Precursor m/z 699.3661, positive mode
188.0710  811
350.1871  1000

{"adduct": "[2M+H]+", "formula": "C21H23N3O2", "smiles": "O=C(c1ccc(N2CCCC2=O)cc1)N1CCC(c2ccccn2)CC1", "instrument": "Bruker timsTOF Pro 2", "collision_energy": "40 eV", "ccs": "269.9"}
